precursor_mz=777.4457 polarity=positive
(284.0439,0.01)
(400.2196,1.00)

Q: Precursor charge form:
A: [2M+Na]+
Q: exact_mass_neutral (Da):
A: 377.2290
Q: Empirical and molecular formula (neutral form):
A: C18H30F3N3O2
Q: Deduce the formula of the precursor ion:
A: C36H60F6N6NaO4+
Q: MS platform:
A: Bruker timsTOF Pro 2
Q: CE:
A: stepped 20/40/60 eV
Q: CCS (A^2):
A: 260.3
